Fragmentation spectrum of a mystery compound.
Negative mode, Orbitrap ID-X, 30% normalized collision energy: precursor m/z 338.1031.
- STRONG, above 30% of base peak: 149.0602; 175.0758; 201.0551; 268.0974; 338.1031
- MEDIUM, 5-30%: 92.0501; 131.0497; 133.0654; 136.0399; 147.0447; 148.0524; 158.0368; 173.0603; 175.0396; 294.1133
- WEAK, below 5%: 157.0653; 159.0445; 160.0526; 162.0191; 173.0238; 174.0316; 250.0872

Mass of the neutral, [M-H]- basis: 338.1031 + 1.0073 = 339.1104 Da
Filtering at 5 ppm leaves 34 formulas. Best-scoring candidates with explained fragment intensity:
C19H17NO5 -0.9 ppm, 100%
C10H19FN5O5P -1.2 ppm, 98%
C12H17N7O3S -2.9 ppm, 100%
Tie-break: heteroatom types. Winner C19H17NO5 (-0.9 ppm, RDBE 12); runner-up C12H17N7O3S needs more element kinds.
With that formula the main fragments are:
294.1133 C18H16NO3-, loss of carbon dioxide (CO2)
268.0974 C16H14NO3-, loss of C3H2O2
201.0551 C12H9O3-, loss of C7H7NO2
175.0758 C11H11O2-, loss of C8H5NO3
175.0396 C10H7O3-, loss of C9H9NO2
149.0602 C9H9O2-, loss of C10H7NO3
148.0524 C9H8O2-, loss of C10H8NO3
Substructure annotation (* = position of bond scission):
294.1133 *c1ccc(NC(=O)C2CC2c2ccc3c(c2)OCCO3)cc1
201.0551 *C(=O)C1CC1c1ccc2c(c1)OCCO2
175.0758 *C1CC1c1ccc2c(c1)OCCO2
149.0602 *C(*)c1ccc2c(c1)OCCO2
Best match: OC(=O)c1ccc(NC(=O)C2CC2c2ccc3c(c2)OCCO3)cc1 [C19H17NO5]
